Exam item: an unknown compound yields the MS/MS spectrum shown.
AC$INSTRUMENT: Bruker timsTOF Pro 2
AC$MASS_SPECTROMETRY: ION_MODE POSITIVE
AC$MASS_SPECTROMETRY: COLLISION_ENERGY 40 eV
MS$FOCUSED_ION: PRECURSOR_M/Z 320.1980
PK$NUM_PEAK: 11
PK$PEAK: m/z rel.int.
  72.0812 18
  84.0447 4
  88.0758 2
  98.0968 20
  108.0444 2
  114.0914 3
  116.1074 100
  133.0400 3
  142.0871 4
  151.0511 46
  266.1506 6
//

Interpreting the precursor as [M+H]+ gives M = 320.1980 - 1.0073, i.e. 319.1907 Da.
Neutral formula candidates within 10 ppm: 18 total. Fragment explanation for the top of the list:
C10H25N9OS +1.4 ppm, 99%
C15H30NO4P -1.6 ppm, 98%
C16H30ClNO3 -2.2 ppm, 76%
C17H25N3O3 +3.5 ppm, 100%
C12H26ClN7O +6.2 ppm, 96%
Result: C17H25N3O3 (+3.5 ppm, RDBE 7). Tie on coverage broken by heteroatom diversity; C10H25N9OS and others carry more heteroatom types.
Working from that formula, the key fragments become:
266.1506 C13H20N3O3+, loss of C4H6
151.0511 C7H7N2O2+, loss of C10H19NO
116.1074 C6H14NO+, loss of C11H12N2O2
98.0968 C6H12N+, loss of C11H14N2O3
72.0812 C4H10N+, loss of C13H16N2O3
So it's CC1CN(C(=O)NCc2ccnc(OCC3CC3)c2)CCCO1, which fits C17H25N3O3.
